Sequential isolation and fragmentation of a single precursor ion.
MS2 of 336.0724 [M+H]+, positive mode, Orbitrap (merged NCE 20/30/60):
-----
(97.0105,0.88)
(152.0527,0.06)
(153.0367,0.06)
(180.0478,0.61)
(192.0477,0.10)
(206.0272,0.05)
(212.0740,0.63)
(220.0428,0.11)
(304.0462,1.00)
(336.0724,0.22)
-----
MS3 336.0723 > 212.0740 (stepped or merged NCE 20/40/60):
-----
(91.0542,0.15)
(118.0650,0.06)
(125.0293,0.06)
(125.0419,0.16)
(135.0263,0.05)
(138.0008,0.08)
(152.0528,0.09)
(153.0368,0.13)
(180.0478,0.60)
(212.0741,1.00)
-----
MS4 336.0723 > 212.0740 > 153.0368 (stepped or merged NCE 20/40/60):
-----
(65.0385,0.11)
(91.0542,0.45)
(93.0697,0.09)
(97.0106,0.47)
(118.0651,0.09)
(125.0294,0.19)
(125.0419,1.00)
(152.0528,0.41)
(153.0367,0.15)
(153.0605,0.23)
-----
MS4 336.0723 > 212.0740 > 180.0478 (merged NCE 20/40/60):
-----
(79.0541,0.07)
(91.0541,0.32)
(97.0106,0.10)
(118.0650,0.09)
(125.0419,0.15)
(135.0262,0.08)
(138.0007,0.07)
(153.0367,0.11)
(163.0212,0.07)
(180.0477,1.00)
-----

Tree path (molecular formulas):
C16H18NO3S2+ -(C6H4OS)-> C10H14NO2S+ -(C2H5NO)-> C8H9OS+
C16H18NO3S2+ -(C6H4OS)-> C10H14NO2S+ -(CH4O)-> C9H10NOS+
Q: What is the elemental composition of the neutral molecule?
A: C16H17NO3S2
Q: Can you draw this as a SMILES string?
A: COC(=O)c1c(NC(=O)Cc2cccs2)sc2c1CCCC2
